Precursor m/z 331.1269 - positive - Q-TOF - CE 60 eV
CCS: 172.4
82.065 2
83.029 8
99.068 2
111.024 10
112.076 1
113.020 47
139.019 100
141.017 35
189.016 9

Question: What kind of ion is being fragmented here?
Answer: [M+H]+
Question: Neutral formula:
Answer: C15H17F3N2O3
Question: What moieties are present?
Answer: amide; tertiary amine; benzene ring; morpholine; pyrrolidine; aryl fluoride
Question: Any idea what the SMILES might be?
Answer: CN1CCOC2CN(C(=O)c3ccc(F)cc3OC(F)F)CC21
